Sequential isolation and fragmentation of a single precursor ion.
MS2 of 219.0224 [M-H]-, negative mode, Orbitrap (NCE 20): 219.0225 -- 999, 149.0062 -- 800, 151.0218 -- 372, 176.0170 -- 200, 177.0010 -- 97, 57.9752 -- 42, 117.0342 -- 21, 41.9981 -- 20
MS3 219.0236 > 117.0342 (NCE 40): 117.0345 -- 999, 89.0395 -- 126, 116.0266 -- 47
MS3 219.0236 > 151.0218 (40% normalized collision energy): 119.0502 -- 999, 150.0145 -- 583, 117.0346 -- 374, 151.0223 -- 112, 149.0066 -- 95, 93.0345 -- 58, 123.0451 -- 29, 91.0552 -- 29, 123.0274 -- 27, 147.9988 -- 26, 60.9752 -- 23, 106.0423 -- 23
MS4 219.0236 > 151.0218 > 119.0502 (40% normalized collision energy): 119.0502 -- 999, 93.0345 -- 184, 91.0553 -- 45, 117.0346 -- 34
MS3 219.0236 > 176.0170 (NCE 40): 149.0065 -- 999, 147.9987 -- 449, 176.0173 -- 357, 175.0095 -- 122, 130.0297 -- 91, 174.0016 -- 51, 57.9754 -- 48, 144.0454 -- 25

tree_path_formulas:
C10H7N2O2S- -(C2H2N2OS)-> C8H5O-
C10H7N2O2S- -(C2N2O)-> C8H7OS- -(S)-> C8H7O-
C10H7N2O2S- -(CHNO)-> C9H6NOS-
- So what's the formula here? C10H8N2O2S
- Which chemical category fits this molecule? 1-hydroxy-2-unsubstituted benzenoids
- Proposed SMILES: NC1=NC(=O)C(=Cc2ccc(O)cc2)S1
- Which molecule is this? Z-5-(4-Hydroxybenzylidene)-2-imino-1,3-thiazolidin-4-one
